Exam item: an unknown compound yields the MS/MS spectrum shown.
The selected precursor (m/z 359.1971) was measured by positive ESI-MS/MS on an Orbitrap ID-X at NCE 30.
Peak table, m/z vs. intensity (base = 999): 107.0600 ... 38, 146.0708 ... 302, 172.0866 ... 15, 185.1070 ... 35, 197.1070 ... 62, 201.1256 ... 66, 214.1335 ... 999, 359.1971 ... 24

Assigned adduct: [M+H]+. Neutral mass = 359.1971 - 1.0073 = 358.1898 Da.
Tolerance 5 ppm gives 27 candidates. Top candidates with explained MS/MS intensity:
C13H26N8O2S -0.3 ppm, 27%
C11H28FN6O4P +1.3 ppm, 72%
C21H22N6 -2.2 ppm, 100%
C11H31N6O3PS -4.9 ppm, 72%
Given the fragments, C21H22N6 is the most plausible formula (-2.2 ppm; RDBE 14).
Given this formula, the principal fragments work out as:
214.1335 C13H16N3+, loss of C8H7N3
201.1256 C12H15N3+, loss of C9H8N3
197.1070 C13H13N2+, loss of C8H10N4
146.0708 C8H8N3+, loss of C13H15N3
107.0600 C6H7N2+, loss of C15H16N4
Fragment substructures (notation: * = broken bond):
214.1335 *CNc1cnn(-c2ccccc2C)c1CC
201.1256 *Nc1cnn(-c2ccccc2C)c1CC
146.0708 *c1ncnn1-c1ccccc1
Identification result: 5-ethyl-1-(2-methylphenyl)-N-[(1-phenyl-1H-1,2,4-triazol-5-yl)methyl]-1H-pyrazol-4-amine (C21H22N6) with SMILES CCc1c(NCc2ncnn2-c2ccccc2)cnn1-c1ccccc1C.
